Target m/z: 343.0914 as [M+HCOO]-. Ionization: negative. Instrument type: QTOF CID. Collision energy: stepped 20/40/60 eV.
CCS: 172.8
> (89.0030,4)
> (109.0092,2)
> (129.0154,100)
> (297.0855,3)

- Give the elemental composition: C14H13F3N2O2
- Assign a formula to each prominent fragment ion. 297.0855 C14H12F3N2O2-; 129.0154 C6H3F2O-; 89.0030 C6HO-
- Write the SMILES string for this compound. OC(CNc1cccc(F)n1)COc1ccc(F)c(F)c1
